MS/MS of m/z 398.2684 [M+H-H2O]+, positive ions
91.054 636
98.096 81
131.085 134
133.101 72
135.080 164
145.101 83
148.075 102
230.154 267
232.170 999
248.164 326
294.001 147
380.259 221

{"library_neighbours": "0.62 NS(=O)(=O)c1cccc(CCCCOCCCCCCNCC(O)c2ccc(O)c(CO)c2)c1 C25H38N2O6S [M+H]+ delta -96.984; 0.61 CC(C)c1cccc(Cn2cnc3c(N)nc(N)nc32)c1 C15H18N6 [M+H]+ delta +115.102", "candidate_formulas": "C23H39F2NOS (-0.9 ppm), C25H37NO4 (-1.4 ppm), C26H38FNS (+1.9 ppm), C18H34F5N5 (-4.2 ppm), C26H33N5 (-4.6 ppm); 18 CHNOPSFCl formulas within 5 ppm", "formula": "C25H37NO4", "fragments": "248.164 C15H22NO2+; 232.170 C15H22NO+; 91.054 C7H7+", "class": "Benzene and substituted derivatives / Benzyl alcohols", "smiles": "OCc1cc(C(O)CNCCCCCCOCCCCc2ccccc2)ccc1O", "name": "salmeterol", "instrument": "Orbitrap ID-X", "collision_energy": "NCE 30"}
